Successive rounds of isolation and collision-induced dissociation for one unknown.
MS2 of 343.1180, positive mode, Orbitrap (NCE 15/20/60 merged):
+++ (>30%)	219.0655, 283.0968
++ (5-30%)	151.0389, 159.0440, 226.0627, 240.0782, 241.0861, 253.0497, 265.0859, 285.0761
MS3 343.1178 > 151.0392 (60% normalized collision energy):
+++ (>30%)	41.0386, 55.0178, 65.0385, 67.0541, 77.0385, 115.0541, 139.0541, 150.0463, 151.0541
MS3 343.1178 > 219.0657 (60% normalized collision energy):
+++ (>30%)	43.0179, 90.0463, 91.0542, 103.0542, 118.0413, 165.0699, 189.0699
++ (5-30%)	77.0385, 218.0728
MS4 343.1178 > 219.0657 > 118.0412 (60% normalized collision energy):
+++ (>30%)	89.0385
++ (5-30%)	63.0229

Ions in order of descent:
C19H19O6+ -(C11H12O3)-> C8H7O3+
C19H19O6+ -(C7H8O2)-> C12H11O4+ -(C4H5O3)-> C8H6O+
Selected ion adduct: [M+H-H2O]+. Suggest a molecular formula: C19H20O7. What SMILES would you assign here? COC(=O)C1C(CC(C)=O)C=CC(O)C12Oc1cc(C)cc(O)c1C2=O.
